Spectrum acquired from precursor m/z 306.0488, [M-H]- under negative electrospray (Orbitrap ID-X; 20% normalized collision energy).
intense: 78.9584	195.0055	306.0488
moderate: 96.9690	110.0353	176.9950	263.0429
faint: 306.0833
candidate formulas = C9H14N3O7P (-2.8 ppm), C15H12F2NO2P (-4.2 ppm), C7H8F3N9S (-4.8 ppm), C20H6FN3 (+4.9 ppm); 33 CHNOPSFCl formulas within 5 ppm
formula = C9H14N3O7P
fragments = 263.0429 C8H12N2O6P-; 110.0353 C4H4N3O-; 96.9690 H2O4P-; 78.9584 O3P-
groups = alcohol, phosphate, pyrimidine
smiles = Nc1ccn(C2CC(O)C(COP(=O)(O)O)O2)c(=O)n1
name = [(2R,3S,5R)-3-hydroxy-5-(2-hydroxy-4-iminopyrimidin-1-yl)oxolan-2-yl]methyl dihydrogen phosphate
